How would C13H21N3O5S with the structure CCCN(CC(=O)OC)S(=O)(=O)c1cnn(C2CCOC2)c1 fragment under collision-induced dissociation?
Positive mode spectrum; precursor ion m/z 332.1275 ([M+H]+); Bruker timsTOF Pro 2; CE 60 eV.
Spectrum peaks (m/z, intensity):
mz,intensity,formula
69.034,7,C4H5O+
71.050,21,C4H7O+
72.081,8,C4H10N+
83.025,17,
93.996,19,
94.980,15,
130.992,100,C3H3N2O2S+
201.034,8,C7H9N2O3S+
CCS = 175.5
